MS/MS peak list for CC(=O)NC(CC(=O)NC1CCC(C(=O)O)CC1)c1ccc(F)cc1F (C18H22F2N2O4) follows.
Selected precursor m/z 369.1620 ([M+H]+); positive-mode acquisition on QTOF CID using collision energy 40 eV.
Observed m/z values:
79.055 5
81.071 39 C6H9+
109.065 18
126.092 3 C7H12NO+
127.076 16 C7H11O2+
139.036 11 C8H5F2+
141.052 2 C8H7F2+
142.047 100 C7H6F2N+
144.102 4 C7H14NO2+
152.071 3
167.031 74 C9H5F2O+
184.057 19 C9H8F2NO+
